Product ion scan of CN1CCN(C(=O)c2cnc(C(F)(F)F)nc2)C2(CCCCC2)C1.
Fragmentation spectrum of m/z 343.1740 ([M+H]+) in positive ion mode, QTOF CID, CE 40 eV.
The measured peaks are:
SMALL [up to 5%] | 232.070	147.017
MEDIUM [5 to 30%] | 126.128	95.086
LARGE [over 30%] | 218.054	175.012
Collision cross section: 182.0
